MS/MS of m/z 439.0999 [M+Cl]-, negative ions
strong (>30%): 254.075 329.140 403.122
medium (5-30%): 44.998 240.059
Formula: C22H20N4O2S
Smiles: COc1ccc(NC(=O)CSc2cc(C)nc3c(-c4ccccc4)cnn23)cc1
Instrument: Orbitrap ID-X
Collision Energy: NCE 20
